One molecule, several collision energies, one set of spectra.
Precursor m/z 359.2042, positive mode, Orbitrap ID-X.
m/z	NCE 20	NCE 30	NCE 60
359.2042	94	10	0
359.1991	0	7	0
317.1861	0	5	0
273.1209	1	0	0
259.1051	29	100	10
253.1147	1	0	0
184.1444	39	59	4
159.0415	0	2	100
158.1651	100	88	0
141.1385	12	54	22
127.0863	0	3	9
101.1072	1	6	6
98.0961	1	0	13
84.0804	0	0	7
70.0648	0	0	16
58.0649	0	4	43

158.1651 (C8H20N3+) dominates at low energy and 159.0415 (C8H6F3+) at high energy.
1. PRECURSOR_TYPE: [M+H]+
2. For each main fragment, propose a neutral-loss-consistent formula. 259.1051 C12H14F3N2O+; 184.1444 C9H18N3O+; 159.0415 C8H6F3+; 158.1651 C8H20N3+; 141.1385 C8H17N2+; 98.0961 C6H12N+; 70.0648 C4H8N+; 58.0649 C3H8N+
3. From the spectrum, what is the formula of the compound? C17H25F3N4O
4. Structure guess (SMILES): CC(CN1CCN(C)CC1)NC(=O)NCc1cccc(C(F)(F)F)c1
